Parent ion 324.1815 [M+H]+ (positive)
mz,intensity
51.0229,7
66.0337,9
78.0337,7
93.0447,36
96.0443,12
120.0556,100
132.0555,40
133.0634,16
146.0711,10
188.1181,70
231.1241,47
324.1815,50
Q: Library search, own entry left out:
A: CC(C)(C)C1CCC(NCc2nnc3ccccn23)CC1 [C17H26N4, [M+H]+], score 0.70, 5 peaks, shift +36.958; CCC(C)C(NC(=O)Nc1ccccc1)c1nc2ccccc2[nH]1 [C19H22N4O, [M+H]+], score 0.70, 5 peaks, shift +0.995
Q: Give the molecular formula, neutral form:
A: C18H21N5O
Q: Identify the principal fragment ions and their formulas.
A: 231.1241 C12H15N4O+, 188.1181 C11H14N3+, 146.0711 C8H8N3+, 133.0634 C7H7N3+, 132.0555 C7H6N3+, 120.0556 C6H6N3+
Q: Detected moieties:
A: urea; benzene ring; pyridine
Q: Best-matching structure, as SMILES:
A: CC(C)CC(NC(=O)Nc1ccccc1)c1nnc2ccccn12
Q: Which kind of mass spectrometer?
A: Orbitrap ID-X, MSn scans merged into one pseudo-MS2
Q: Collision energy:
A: NCE 20/30/40/60 merged
